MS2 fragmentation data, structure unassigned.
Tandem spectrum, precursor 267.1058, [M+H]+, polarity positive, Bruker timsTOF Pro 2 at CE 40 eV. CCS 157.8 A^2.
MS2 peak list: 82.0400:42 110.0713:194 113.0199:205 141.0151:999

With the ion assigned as [M+H]+, the free molecule has mass 267.1058 - 1.0073 = 266.0985.
19 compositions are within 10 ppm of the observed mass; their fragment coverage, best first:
C7H18N6OS2 +0.6 ppm, 100%
C12H12F2N4O +2.3 ppm, 100%
C9H19ClN4OS +6.4 ppm, 100%
While C12H12F2N4O and C7H18N6OS2 explain an equal share of the peaks, the assignment goes to C12H12F2N4O (+2.3 ppm, RDBE 8).
Peak-by-peak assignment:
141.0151 C7H3F2O+, loss of C5H10N4
113.0199 C6H3F2+, loss of C6H10N4O
110.0713 C5H8N3+, loss of C7H5F2NO
82.0400 C3H4N3+, loss of C9H9F2NO
Correct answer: c1(F)ccc(F)c(C(=O)NCc2nncn2CC)c1 with formula C12H12F2N4O
